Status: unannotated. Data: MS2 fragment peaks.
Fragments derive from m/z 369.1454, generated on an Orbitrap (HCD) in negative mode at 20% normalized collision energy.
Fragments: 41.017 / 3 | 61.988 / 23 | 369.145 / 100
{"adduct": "[M-H]-", "neutral_mass": "370.1529", "precursor_ion": "C20H21N2O5-", "formula": "C20H22N2O5", "rdbe": "11", "groups": "amide, lactam, methoxy, benzene ring", "smiles": "COc1cc(OC)cc(C(=O)Nc2ccc(N3CCCC3=O)c(OC)c2)c1"}
